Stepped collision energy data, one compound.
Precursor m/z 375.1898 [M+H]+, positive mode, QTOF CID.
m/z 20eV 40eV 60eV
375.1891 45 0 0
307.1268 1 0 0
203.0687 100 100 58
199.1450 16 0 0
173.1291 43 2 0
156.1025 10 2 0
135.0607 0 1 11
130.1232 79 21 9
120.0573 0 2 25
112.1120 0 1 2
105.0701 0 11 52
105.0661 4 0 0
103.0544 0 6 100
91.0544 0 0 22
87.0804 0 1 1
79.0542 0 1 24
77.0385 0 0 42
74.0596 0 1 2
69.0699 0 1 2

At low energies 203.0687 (C10H10F3O+) dominates the spectrum; 103.0544 (C8H7+) does so at high energies.
1. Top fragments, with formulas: 203.0687 C10H10F3O+; 199.1450 C10H19N2O2+; 173.1291 C8H17N2O2+; 156.1025 C8H14NO2+; 130.1232 C7H16NO+; 120.0573 C8H8O+; 105.0701 C8H9+; 103.0544 C8H7+
2. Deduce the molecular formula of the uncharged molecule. C18H25F3N2O3
3. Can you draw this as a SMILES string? CCC1(C)CN(C(=O)NC(C)c2ccc(OCC(F)(F)F)cc2)CCO1
4. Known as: 2-ethyl-2-methyl-N-{1-[4-(2,2,2-trifluoroethoxy)phenyl]ethyl}morpholine-4-carboxamide
